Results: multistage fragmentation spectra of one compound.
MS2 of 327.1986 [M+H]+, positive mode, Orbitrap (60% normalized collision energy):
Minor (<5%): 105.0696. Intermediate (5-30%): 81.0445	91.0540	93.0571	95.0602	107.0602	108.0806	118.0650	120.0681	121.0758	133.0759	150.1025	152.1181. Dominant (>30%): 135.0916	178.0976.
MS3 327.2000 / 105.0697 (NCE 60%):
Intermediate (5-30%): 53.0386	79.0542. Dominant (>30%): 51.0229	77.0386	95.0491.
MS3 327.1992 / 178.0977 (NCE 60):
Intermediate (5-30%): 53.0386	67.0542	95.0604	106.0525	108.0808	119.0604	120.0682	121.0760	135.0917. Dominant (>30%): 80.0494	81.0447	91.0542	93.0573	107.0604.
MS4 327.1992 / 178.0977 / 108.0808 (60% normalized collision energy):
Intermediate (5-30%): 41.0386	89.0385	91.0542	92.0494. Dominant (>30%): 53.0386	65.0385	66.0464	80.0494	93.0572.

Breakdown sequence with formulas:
C16H25F2N4O+, minus C7H13F2N gives C9H12N3O+, minus C2H2N2O gives C7H10N+
Q: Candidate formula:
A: C16H24F2N4O
Q: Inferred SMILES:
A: O=C(NCC1CCCCC1(F)F)N1CCC(c2cnc[nH]2)CC1
